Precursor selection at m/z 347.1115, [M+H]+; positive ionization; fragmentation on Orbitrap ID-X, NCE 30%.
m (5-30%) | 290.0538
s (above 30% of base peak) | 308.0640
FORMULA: C17H13F3N4O
SMILES: C=CCNC(=O)c1cnn2c(C(F)(F)F)cc(-c3ccccc3)nc12
